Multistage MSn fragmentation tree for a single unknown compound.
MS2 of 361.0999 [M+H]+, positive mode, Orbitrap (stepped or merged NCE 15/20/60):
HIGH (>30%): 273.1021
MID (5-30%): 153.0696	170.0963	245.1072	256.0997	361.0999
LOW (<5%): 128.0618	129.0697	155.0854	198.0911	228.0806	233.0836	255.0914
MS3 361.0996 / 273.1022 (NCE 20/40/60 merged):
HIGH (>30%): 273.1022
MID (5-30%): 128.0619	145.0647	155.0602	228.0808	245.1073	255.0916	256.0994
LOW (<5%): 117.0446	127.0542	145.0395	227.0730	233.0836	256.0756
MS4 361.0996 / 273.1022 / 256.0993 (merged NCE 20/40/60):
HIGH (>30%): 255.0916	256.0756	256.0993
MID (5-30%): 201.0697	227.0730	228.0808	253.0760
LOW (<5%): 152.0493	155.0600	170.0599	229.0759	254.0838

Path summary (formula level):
C21H17N2O2S+, minus C3H4OS gives C18H13N2O+, minus HO gives C18H12N2+
- What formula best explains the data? C21H16N2O2S
- Predicted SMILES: CC1SC2(C(=O)Nc3ccccc32)N(c2ccc3ccccc3c2)C1=O
- Compound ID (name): 5'-methyl-3'-(2-naphthyl)-1,3-dihydrospiro(2H-indole-3,2'-[1,3]-thiazolidine)-2,4'-dione
